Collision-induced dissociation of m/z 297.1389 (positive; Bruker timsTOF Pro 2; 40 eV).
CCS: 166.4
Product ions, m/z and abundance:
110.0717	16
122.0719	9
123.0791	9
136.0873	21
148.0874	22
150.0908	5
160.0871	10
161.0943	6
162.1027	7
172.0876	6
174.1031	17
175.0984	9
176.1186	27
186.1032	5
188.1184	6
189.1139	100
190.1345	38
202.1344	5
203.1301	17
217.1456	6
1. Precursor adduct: [M+H]+
2. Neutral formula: C13H20N4O2S
3. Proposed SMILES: C1(c2nc(C3CC3)n[nH]2)CN(S(C)(=O)=O)CC1C1CC1
